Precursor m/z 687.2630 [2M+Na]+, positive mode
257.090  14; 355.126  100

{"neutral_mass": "332.1372", "formula": "C17H20N2O5", "smiles": "COC(=O)c1ccc2c(c1)CCC(NC(=O)OCC1CC1)C(=O)N2", "instrument": "Bruker timsTOF Pro 2", "collision_energy": "stepped 20/40/60 eV", "ccs": "273.9"}
